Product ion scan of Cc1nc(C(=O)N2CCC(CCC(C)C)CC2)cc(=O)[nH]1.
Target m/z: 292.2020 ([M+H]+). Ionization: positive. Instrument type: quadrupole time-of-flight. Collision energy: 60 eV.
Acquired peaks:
68.013/1.00(C3H2NO+)  69.070/0.04(C5H9+)  70.030/0.03(C3H4NO+)  97.039/0.05(C4H5N2O+)  109.040/0.23(C5H5N2O+)  125.035/0.03(C5H5N2O2+)  154.160/0.03(C10H20N+)  156.176/0.04(C10H22N+)
